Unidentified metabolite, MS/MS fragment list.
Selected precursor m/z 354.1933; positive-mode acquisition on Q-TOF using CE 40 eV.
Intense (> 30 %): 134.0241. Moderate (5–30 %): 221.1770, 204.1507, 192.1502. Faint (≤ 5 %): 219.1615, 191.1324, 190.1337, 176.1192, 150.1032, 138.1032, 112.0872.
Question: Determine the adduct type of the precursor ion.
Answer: [M+H]+
Question: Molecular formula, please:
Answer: C19H23N5O2
Question: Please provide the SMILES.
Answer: Cc1oc(C#N)cc1C(=O)N1CC(c2nc(C(C)C)n[nH]2)C(C2CC2)C1
